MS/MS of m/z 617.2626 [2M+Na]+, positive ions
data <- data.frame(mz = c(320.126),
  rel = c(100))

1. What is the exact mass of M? 297.1365
2. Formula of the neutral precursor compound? C18H19NO3
3. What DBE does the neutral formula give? 10
4. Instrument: Bruker timsTOF Pro 2
5. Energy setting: 40 eV
6. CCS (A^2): 252.3
